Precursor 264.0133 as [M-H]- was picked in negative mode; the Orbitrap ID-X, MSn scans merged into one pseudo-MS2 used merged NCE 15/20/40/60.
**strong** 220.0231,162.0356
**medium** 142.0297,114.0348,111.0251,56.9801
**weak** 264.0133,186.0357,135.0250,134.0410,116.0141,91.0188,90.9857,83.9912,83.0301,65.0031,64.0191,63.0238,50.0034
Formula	C12H8FNO3S
Smiles	c1(F)cc(C=Cc2ncc(C(=O)O)s2)ccc1O
